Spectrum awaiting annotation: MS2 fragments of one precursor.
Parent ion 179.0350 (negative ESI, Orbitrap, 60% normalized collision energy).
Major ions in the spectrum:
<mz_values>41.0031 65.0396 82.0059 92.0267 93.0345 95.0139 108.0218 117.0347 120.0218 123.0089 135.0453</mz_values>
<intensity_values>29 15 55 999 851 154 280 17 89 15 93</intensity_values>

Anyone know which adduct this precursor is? [M-H]-
Exact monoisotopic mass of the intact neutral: 180.0423
Which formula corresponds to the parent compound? C9H8O4
Unsaturation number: 6
Substructures: carboxylic acid; ketone; phenol; benzene ring
Best-matching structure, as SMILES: CC(=O)c1ccc(O)c(C(=O)O)c1
Molecule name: 5-Acetylsalicylic acid
